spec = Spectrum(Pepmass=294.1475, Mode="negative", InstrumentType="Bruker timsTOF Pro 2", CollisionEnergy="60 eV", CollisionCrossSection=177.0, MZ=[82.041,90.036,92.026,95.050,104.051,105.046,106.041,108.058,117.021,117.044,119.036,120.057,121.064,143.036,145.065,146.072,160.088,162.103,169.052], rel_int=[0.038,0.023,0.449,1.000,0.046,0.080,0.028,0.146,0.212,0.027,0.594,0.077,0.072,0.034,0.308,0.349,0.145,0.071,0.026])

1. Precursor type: [M-H]-
2. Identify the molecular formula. C15H17N7
3. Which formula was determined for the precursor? C15H16N7-
4. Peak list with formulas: 119.036 C5H3N4-, 95.050 C4H5N3-, 92.026 C4H2N3-
5. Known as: rac-4-[(3R,4R)-3-cyclopropyl-4-(3-methyl-1H-1,2,4-triazol-5-yl)pyrrolidin-1-yl]pyrimidine-2-carbonitrile
6. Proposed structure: Cc1n[nH]c(C2CN(c3ccnc(C#N)n3)CC2C2CC2)n1
